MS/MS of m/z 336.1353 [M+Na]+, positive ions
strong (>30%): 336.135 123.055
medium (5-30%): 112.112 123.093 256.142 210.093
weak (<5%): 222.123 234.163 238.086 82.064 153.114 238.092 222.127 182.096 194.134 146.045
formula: C14H23N3O3S
smiles: CCc1cc(C(=O)N(C)C2CCCCC2S(C)(=O)=O)[nH]n1
instrument: Bruker timsTOF Pro 2
collision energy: stepped 20/40/60 eV
ccs: 175.5
